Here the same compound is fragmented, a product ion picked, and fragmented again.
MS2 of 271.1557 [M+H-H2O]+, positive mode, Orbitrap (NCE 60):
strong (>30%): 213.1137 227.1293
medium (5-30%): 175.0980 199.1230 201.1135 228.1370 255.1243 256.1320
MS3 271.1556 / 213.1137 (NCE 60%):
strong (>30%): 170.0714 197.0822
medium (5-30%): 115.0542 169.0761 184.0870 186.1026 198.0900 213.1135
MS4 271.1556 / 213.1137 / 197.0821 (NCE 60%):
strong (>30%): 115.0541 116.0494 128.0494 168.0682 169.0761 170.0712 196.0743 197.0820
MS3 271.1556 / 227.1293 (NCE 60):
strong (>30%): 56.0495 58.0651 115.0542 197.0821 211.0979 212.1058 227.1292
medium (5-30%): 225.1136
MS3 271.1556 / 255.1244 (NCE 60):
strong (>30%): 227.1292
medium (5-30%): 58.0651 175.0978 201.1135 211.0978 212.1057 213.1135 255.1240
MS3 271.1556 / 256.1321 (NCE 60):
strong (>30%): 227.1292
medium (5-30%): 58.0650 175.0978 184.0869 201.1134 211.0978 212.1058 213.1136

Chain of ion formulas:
C15H19N4O+, minus C3H6O gives C12H13N4+, minus CH4 gives C11H9N4+
C15H19N4O+, minus C2H4O gives C13H15N4+
C15H19N4O+, minus CH4 gives C14H15N4O+
C15H19N4O+, minus CH3 gives C14H16N4O+
FORMULA: C15H20N4O2
SMILES: CNCCN(C)C(=O)c1cn[nH]c1-c1ccc(OC)cc1
